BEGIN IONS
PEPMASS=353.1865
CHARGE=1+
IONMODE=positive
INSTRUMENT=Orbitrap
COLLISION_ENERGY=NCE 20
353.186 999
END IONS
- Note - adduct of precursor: [M+H]+
- what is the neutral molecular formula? C21H24N2O3
